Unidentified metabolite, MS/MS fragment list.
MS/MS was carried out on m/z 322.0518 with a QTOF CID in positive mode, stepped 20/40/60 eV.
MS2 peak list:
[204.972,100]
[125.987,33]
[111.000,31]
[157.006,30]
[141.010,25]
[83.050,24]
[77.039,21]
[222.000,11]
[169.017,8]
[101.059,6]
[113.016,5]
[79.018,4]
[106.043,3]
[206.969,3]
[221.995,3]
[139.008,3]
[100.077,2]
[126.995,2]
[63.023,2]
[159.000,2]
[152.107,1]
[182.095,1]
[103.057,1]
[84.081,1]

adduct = [M+H]+
neutral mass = 321.0438
precursor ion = C12H17ClNO5S+
fragments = 204.972 C7H6ClO3S+; 141.010 C7H6ClO+; 111.000 C6H4Cl+; 83.050 C5H7O+; 77.039 C6H5+
diagnostic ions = 77.039 = phenyl
formula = C12H16ClNO5S
rdbe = 5
groups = alcohol; methoxy; sulfonamide; benzene ring; aryl chloride
smiles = COc1ccc(S(=O)(=O)NC2CC(O)C(O)C2)cc1Cl
name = 3-chloro-N-[(3R,4S)-3,4-dihydroxycyclopentyl]-4-methoxybenzene-1-sulfonamide
